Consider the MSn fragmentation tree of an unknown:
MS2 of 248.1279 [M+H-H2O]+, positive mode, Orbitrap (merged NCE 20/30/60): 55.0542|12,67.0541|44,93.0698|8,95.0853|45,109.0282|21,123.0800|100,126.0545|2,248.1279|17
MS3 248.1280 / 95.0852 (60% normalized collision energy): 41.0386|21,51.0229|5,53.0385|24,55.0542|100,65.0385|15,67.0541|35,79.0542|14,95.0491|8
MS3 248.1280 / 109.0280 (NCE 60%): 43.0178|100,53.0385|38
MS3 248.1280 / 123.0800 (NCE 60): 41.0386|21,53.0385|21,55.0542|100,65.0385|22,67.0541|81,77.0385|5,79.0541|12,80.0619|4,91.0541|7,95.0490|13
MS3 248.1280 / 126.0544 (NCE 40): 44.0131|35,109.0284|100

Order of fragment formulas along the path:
C14H18NO3+, minus C7H7NO3 gives C7H11+
C14H18NO3+, minus C8H13NO gives C6H5O2+
C14H18NO3+, minus C6H7NO2 gives C8H11O+
C14H18NO3+, minus C8H10O gives C6H8NO2+
1. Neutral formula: C14H19NO4
2. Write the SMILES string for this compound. Cc1occc1C(=O)NC1CCCCCC1C(=O)O
